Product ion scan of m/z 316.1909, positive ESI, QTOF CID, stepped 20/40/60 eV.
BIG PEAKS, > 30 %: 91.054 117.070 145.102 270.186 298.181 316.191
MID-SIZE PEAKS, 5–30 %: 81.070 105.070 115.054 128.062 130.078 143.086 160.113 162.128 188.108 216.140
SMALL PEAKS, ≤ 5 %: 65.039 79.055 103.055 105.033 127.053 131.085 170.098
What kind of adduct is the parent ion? [M+H]+
So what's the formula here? C19H25NO3
Please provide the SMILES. O=C(O)C1CCC(C(=O)N2CCC(Cc3ccccc3)C2)CC1
